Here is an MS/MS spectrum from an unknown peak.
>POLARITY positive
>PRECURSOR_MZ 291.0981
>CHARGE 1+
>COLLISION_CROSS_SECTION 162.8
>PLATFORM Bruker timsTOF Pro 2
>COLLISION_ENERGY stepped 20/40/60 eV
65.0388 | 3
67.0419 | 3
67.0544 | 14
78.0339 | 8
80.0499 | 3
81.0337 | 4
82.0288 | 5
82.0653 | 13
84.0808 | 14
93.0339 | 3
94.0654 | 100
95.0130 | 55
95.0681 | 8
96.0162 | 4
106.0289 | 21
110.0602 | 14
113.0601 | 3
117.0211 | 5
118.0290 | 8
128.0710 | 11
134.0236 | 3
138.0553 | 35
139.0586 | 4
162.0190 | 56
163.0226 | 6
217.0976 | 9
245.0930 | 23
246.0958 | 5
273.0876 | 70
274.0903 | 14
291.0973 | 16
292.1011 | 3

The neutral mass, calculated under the [M+H]+ assumption, is 291.0981 - 1.0073 = 290.0908 Da.
At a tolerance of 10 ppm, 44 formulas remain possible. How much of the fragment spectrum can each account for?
C14H14N2O5 +1.9 ppm, 92%
C12H16F2N2O2S +2.6 ppm, 93%
C8H15N6O4P +5.5 ppm, 82%
Coverage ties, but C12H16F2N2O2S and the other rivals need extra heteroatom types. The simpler C14H14N2O5 is right (+1.9 ppm; RDBE 9).
Can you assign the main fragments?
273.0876 C14H13N2O4+, loss of water (H2O)
245.0930 C13H13N2O3+, loss of formic acid (or H2O + CO) (CH2O2)
162.0190 C8H4NO3+, loss of C6H11NO2
138.0553 C7H8NO2+, loss of C7H7NO3
106.0289 C6H4NO+, loss of C8H11NO4
95.0130 C5H3O2+, loss of C9H12N2O3
94.0654 C6H8N+, loss of C8H7NO5
84.0808 C5H10N+, loss of C9H5NO5; tetrahydropyridinium (piperidine type)
67.0544 C5H7+, loss of C9H8N2O5
Fragment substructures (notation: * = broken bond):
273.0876 *C(=O)C1CCCN(C(=O)c2cc(-c3ccco3)on2)C1
245.0930 *C1CCCN(C(=O)c2cc(-c3ccco3)on2)C1
162.0190 *C(=O)c1cc(-c2ccco2)on1
138.0553 *C(=O)C1CCCN(C(*)=O)C1
Solution: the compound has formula C14H14N2O5 and SMILES O=C(O)C1CCCN(C(=O)c2cc(-c3ccco3)on2)C1.
